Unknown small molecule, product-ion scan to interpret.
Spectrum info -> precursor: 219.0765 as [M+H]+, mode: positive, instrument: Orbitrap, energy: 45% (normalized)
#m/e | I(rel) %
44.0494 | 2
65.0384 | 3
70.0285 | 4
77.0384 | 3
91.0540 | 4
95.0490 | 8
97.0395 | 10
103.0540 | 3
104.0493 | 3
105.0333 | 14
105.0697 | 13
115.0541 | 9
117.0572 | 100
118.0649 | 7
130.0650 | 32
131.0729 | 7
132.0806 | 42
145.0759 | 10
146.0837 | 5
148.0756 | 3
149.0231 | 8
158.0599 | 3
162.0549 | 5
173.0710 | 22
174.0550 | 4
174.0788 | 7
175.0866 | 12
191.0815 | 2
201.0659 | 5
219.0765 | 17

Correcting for [M+H]+, the parent compound comes out at 219.0765 - 1.0073 = 218.0692 Da.
Against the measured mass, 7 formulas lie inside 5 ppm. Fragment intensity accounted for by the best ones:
C11H10N2O3 +0.4 ppm, 100%
C9H12F2N2S +1.4 ppm, 57%
C6H13F3N2OS -3.9 ppm, 1%
C6H11ClN6O +4.3 ppm, 9%
C8H11FN2O4 -4.9 ppm, 13%
C11H10N2O3 accounts for m/z 173.0710 as C10H9N2O+, something the runner-up C9H12F2N2S cannot do.
C11H10N2O3 (+0.4 ppm, RDBE 8) gives the best fit to the product ions.
Product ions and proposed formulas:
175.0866 C10H11N2O+, loss of carbon dioxide (CO2)
174.0788 C10H10N2O+, loss of CHO2
173.0710 C10H9N2O+, loss of formic acid (or H2O + CO) (CH2O2)
145.0759 C9H9N2+, loss of C2H2O3
105.0333 C7H5O+, loss of C4H6N2O2; benzoyl
97.0395 C4H5N2O+, loss of C7H6O2
95.0490 C6H7O+, loss of C5H4N2O2
Fragment-to-structure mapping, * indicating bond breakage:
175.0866 *c1ccc(-n2c(C)c[nH]c2=O)cc1
174.0788 *c1ccc(-n2c(C)c[nH]c2=O)cc1
173.0710 *c1ccc(-n2c(C)c[nH]c2=O)cc1
105.0333 *C(=O)c1ccc(*)cc1
Conclusion: 4-(5-methyl-2-oxo-2,3-dihydro-1H-imidazol-1-yl)benzoic acid, C11H10N2O3, Cc1c[nH]c(=O)n1-c1ccc(C(=O)O)cc1.
